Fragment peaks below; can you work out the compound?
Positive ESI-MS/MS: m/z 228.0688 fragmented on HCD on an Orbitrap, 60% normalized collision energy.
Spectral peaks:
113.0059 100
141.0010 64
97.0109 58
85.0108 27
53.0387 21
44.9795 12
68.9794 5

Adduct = [M+H]+
Neutral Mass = 227.0616
Precursor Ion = C10H14NO3S+
Fragments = 141.0010 C6H5O2S+; 113.0059 C5H5OS+; 97.0109 C5H5S+; 85.0108 C4H5S+; 53.0387 C4H5+
Neutral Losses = C4H9NO (morpholine) to 141.0010
Formula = C10H13NO3S
Rdbe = 5
Groups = carboxylic acid; tertiary amine; morpholine; thiophene
Name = 5-(morpholin-4-ylmethyl)thiophene-2-carboxylic acid
Smiles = O=C(O)c1ccc(CN2CCOCC2)s1
